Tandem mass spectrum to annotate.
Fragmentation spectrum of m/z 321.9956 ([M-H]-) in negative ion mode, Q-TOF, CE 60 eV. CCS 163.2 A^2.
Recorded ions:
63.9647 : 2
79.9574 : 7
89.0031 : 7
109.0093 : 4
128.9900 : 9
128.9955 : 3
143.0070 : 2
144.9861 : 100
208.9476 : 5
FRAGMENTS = 128.9900 C6H3ClF-; 79.9574 O3S-
FORMULA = C11H11ClFNO5S
RDBE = 6
GROUPS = carboxylic acid; sulfonamide; benzene ring; morpholine; aryl fluoride; aryl chloride
SMILES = C(=O)(O)C1COCCN1S(=O)(=O)c1cc(F)cc(Cl)c1
NAME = 4-(3-chloro-5-fluorobenzenesulfonyl)morpholine-3-carboxylic acid
